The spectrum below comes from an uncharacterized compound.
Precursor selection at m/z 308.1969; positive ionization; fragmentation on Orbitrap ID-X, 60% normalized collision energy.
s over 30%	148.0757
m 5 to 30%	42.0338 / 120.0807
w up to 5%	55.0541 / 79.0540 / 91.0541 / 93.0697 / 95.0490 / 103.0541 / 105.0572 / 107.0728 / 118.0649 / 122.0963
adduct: [M+H]+
formula: C16H25N3O3
class: Benzoic acids and derivatives
smiles: CN(C)c1ccc(C(=O)NCCCCCCC(=O)NO)cc1
